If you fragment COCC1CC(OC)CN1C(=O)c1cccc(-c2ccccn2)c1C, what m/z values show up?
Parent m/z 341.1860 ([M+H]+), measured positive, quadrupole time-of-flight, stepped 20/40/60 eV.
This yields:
dominant [> 30 %]: [196.076 [C13H10NO+]; 167.073 [C12H9N+]]
intermediate [5–30 %]: [168.081 [C12H10N+]; 341.186 [C20H25N2O3+]]
minor [≤ 5 %]: [309.160 [C19H21N2O2+]; 166.066 [C12H8N+]; 141.070]
Collision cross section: 181.9
